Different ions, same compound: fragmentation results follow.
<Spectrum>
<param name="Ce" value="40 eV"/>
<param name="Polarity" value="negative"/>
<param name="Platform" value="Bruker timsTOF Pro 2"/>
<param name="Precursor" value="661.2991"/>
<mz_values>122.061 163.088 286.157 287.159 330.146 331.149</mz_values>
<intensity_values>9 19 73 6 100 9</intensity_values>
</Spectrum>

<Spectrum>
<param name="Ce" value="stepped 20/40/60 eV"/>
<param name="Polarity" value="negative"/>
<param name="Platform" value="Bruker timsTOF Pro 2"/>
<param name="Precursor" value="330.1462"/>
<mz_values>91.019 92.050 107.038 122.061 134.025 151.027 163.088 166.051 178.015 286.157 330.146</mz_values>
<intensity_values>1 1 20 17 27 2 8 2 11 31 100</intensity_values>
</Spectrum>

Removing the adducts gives 331.1532 from 661.2991 as [2M-H]-, 331.1535 from 330.1462 as [M-H]-.
{"formula": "C17H21N3O4", "fragments": "from the [2M-H]- precursor, 330.146 C17H20N3O4-, 286.157 C16H20N3O2-, 163.088 C9H11N2O-, 122.061 C7H8NO-", "smiles": "COc1cc(NC(=O)CCc2c(C)nn(C)c2C)ccc1C(=O)O"}
